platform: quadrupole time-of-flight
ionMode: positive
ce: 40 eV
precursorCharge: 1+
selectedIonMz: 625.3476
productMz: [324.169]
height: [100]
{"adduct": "[2M+Na]+", "formula": "C17H23N3O2"}
